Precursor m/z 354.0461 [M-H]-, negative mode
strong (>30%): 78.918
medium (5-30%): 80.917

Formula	C14H18BrN3O3
Diagnostic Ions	78.918 = bromide
Smiles	NC(=O)NC(=O)CCN1CCOC(c2ccc(Br)cc2)C1
Name	{3-[2-(4-bromophenyl)morpholin-4-yl]propanoyl}urea
Instrument	Bruker timsTOF Pro 2
Collision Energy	60 eV
Ccs	174.8
